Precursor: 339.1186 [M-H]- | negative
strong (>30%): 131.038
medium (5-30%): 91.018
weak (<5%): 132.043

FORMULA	C16H21FN2O3S
FRAGMENTS	131.038 C8H5NO-
SMILES	c1cc(F)c(NC(C)=O)cc1S(=O)(=O)N1CCC2CCCCC21
INSTRUMENT	Bruker timsTOF Pro 2
COLLISION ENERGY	60 eV
CCS	185.1
